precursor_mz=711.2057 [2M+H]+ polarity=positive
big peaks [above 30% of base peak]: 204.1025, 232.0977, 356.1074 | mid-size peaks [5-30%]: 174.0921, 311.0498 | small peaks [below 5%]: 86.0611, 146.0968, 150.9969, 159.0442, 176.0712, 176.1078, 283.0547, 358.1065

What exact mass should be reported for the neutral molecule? 355.0991. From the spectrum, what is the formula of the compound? C18H17N3O3S. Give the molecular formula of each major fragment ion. 204.1025 C12H14NO2+, 176.0712 C10H10NO2+, 174.0921 C11H12NO+. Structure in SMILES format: CCN1C(=O)COC(c2nc(-c3cccs3)no2)C1c1ccccc1. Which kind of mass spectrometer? Bruker timsTOF Pro 2. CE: 40 eV. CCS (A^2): 255.9.
